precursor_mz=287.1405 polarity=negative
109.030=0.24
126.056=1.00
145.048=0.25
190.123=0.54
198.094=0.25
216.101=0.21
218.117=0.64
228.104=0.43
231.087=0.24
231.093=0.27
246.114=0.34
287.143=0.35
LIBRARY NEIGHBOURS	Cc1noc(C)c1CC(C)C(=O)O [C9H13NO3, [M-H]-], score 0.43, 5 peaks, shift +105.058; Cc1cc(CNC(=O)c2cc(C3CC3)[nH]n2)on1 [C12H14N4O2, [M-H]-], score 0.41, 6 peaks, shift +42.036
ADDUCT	[M-H]-
FORMULA	C16H20N2O3
FRAGMENTS	228.104 C14H14NO2-
SMILES	c1(CNC(=O)C(C)c2c(C)noc2C)ccccc1CO
NAME	2-(3,5-dimethyl-1,2-oxazol-4-yl)-N-{[2-(hydroxymethyl)phenyl]methyl}propanamide
INSTRUMENT	Bruker timsTOF Pro 2
COLLISION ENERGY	20 eV
CCS	168.8
